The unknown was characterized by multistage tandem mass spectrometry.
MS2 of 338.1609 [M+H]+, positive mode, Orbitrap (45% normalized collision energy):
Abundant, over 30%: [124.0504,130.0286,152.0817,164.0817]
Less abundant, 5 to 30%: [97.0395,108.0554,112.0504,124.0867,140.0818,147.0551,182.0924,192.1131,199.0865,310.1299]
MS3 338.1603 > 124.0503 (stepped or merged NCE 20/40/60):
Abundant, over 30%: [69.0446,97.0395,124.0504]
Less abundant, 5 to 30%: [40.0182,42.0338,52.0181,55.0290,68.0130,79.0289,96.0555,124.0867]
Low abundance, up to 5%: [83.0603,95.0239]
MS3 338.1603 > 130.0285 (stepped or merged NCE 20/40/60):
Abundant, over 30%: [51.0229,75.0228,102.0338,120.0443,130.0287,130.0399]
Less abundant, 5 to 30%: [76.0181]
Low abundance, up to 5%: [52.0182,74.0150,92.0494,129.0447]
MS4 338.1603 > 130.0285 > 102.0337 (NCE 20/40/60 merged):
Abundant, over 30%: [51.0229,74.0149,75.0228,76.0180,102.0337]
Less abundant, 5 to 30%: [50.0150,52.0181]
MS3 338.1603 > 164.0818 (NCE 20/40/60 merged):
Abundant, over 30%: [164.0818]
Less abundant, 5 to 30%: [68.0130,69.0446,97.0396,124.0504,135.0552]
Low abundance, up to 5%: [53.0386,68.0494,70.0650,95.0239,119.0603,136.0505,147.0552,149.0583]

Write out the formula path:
C18H20N5O2+ -(C13H14N2O)-> C5H6N3O+
C18H20N5O2+ -(C10H16N4O)-> C8H4NO+ -(CO)-> C7H4N+
C18H20N5O2+ -(C10H10N2O)-> C8H10N3O+
1. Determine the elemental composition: C18H19N5O2
2. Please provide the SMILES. c1cc(C(=O)NC2CCN(c3nccnc3OCC)C2)ccc1C#N
3. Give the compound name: 4-CYANO-N-[1-(3-ETHOXYPYRAZIN-2-YL)PYRROLIDIN-3-YL]BENZAMIDE
